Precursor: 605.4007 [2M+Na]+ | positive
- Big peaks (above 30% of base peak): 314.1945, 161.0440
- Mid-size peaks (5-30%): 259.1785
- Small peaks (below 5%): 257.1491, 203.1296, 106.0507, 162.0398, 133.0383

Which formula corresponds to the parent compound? C15H25N5O. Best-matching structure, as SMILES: C12(C)CCC(CN(C(=O)Nc3cn(CC)nn3)C1)C2(C)C. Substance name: (1R,5S)-N-(1-ethyl-1H-1,2,3-triazol-4-yl)-1,8,8-trimethyl-3-azabicyclo[3.2.1]octane-3-carboxamide. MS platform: Bruker timsTOF Pro 2. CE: 60 eV. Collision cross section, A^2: 264.1.
